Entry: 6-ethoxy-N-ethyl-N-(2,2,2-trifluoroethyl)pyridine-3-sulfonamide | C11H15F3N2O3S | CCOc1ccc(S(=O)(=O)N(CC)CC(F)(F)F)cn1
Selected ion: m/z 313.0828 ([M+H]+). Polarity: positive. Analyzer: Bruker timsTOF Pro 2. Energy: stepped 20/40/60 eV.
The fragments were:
5-30%: 77.0261 [C5H3N+], 78.0336 [C5H4N+], 112.0388, 126.0529 [C4H7F3N+], 160.0068 [C5H6NO3S+]
30-100%: 95.0366 [C5H5NO+], 285.0521 [C9H12F3N2O3S+], 313.0833 [C11H16F3N2O3S+]
CCS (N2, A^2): 162.1
